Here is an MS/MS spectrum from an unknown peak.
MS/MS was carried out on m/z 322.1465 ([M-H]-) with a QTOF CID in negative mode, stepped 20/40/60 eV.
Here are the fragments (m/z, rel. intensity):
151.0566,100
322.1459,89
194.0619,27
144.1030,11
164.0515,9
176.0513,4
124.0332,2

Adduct [M-H]- -> M = 322.1465 + 1.0073 = 323.1538 Da
Taking C17H22FNO4 from the 32 candidates at 10 ppm (+1.5 ppm error, RDBE 7).
Taking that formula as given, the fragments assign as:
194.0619 C10H9FNO2-, loss of C7H12O2
176.0513 C10H7FNO-, loss of C7H14O3
164.0515 C9H7FNO-, loss of C8H14O3
151.0566 C9H8FO-, loss of C8H13NO3
144.1030 C7H14NO2-, loss of C10H7FO2
Fragments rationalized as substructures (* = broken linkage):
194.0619 *NC(=O)C1COc2cc(F)ccc2C1
151.0566 *C1COc2cc(F)ccc2C1
144.1030 *NCC(CC)(CC)C(=O)O
Structure: CCC(CC)(CNC(=O)C1COc2cc(F)ccc2C1)C(=O)O (C17H22FNO4).
